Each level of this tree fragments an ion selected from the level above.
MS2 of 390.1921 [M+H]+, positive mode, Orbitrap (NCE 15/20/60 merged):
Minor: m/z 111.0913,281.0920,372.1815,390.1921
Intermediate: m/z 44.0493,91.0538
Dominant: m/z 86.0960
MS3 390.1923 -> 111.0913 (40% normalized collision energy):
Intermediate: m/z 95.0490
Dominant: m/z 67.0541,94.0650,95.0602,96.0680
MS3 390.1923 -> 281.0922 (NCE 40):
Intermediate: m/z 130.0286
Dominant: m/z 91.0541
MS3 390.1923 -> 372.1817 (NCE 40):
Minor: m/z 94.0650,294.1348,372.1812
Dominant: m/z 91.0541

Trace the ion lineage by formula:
C22H24N5O2+ -(C16H13N3O2)-> C6H11N2+
C22H24N5O2+ -(C8H13)-> C14H11N5O2+
C22H24N5O2+ -(H2O)-> C22H22N5O+
{"formula": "C22H23N5O2", "smiles": "n1(Cc2ccccc2)nc(-c2nc(C(N)CC(C)C)no2)c2ccccc2c1=O"}
